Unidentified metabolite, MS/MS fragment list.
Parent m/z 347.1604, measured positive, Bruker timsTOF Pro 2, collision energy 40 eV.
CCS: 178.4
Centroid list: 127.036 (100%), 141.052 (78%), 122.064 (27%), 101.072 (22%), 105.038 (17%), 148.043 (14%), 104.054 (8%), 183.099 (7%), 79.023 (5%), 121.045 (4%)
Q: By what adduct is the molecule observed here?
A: [M+H]+
Q: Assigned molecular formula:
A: C16H24F2N2O2S
Q: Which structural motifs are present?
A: urea, benzene ring, aryl fluoride
Q: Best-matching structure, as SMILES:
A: CC(CS(C)=O)NC(=O)NC(c1ccc(F)cc1F)C(C)(C)C
